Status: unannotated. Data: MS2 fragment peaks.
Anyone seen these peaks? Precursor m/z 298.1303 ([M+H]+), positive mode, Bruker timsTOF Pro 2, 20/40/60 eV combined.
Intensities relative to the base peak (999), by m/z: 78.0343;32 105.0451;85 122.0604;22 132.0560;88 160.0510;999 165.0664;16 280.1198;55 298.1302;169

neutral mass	297.1226
formula	C15H15N5O2
rdbe	11
smiles	COc1ccnc(CNC(=O)c2cnn3ccc(C)nc23)c1
name	N-[(4-methoxypyridin-2-yl)methyl]-5-methylpyrazolo[1,5-a]pyrimidine-3-carboxamide
